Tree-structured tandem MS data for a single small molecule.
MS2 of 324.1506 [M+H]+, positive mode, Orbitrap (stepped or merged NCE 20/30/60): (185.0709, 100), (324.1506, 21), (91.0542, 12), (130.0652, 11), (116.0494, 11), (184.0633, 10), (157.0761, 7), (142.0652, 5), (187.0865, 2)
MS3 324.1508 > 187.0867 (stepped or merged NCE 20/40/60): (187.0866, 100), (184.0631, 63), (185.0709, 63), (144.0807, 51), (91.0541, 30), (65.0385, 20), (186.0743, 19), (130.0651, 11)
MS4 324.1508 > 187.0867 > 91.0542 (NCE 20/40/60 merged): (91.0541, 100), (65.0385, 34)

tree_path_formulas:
C19H19FN3O+ -(C8H8FN)-> C11H11N2O+ -(C4H4N2O)-> C7H7+
Neutral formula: C19H18FN3O
Best-matching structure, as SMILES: Fc1ccccc1CCNCc1cccc(Oc2ncccn2)c1
